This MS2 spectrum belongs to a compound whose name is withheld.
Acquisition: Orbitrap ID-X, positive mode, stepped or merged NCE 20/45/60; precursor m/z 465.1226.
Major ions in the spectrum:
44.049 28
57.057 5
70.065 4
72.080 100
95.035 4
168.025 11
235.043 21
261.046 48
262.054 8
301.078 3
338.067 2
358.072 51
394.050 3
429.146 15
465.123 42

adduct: [M+H]+
formula: C18H18ClF5N6O
class: Diazines / Pyrimidines and pyrimidine derivatives
name: Cevipabulin
smiles: c1(Cl)nc2ncnn2c(NC(C)C(F)(F)F)c1-c1c(F)cc(OCCCNC)cc1F
